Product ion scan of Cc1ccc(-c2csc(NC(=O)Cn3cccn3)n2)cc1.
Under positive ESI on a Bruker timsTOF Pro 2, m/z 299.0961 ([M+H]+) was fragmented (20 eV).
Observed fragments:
over 30%:
191.064 231.059 299.097
5 to 30%:
81.045 109.040 193.061 203.064
up to 5%:
233.056
